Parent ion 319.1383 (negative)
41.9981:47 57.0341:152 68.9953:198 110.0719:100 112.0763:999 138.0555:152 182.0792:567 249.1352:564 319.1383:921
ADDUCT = [M-H]-
NEUTRAL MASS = 320.1460
CANDIDATE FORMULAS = C15H25FO4S (-0.6 ppm), C13H19F3N4O2 (-1.4 ppm), C14H23F2N2O2P (-3.0 ppm), C8H22F2N6O3S (+4.2 ppm); 17 CHNOPSFCl formulas within 5 ppm
FORMULA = C13H19F3N4O2
PRECURSOR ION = C13H18F3N4O2-
FRAGMENTS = 249.1352 C12H17N4O2-, 112.0763 C6H10NO-, 68.9953 CF3-
DIAGNOSTIC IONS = 41.9981 = cyanate
GROUPS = alcohol, urea, pyrazole, trifluoromethyl
NAME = N-(1,3-dimethyl-1H-pyrazol-5-yl)-4-hydroxy-4-(trifluoromethyl)azepane-1-carboxamide
SMILES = Cc1cc(NC(=O)N2CCCC(O)(C(F)(F)F)CC2)n(C)n1
INSTRUMENT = Orbitrap ID-X
COLLISION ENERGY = NCE 20
